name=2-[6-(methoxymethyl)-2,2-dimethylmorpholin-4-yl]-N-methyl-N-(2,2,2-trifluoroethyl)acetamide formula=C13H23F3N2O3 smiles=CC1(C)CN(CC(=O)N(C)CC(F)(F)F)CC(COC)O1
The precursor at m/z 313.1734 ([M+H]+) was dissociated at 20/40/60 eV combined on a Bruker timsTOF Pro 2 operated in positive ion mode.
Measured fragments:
(313.1739 999)[C13H24F3N2O3+]  (126.0534 425)[C4H7F3N+]  (183.0748 216)[C6H10F3N2O+]
(209.0906 214)[C8H12F3N2O+]  (241.1164 158)[C9H16F3N2O2+]  (172.1341 128)[C9H18NO2+]
(98.0972 97)[C6H12N+]  (84.0817 54)[C5H10N+]
Collision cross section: 170.1
